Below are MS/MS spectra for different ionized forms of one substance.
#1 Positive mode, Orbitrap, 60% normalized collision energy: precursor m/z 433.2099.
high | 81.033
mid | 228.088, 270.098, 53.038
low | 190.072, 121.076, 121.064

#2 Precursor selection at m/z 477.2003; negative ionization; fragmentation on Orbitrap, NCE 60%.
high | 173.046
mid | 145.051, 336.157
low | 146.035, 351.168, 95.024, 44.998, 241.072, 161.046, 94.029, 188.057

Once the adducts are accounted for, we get 432.2026 from 433.2099 as [M+H]+, 432.2021 from 477.2003 as [M+HCOO]-.
{"formula": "C22H24N8O2", "fragments": "from the [M+HCOO]- precursor, 336.157 C17H18N7O-", "smiles": "O=C(CCc1nnc2ccc(NCc3ccco3)nn12)N1CCN(c2ccccn2)CC1"}
